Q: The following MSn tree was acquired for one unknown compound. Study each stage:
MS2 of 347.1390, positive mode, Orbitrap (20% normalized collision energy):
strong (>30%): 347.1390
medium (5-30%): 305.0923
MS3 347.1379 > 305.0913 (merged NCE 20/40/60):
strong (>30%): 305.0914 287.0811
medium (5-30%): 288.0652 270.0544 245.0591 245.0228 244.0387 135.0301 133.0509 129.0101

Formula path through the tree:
C16H20ClN6O+ -(C3H6)-> C13H14ClN6O+
Precursor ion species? [M+H]+. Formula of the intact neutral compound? C16H19ClN6O. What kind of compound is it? Organoheterocyclic compounds > Imidazopyrimidines > Purines and purine derivatives. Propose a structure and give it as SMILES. CC(C)n1cnc2c(Nc3cccc(Cl)c3)nc(NCCO)nc21.
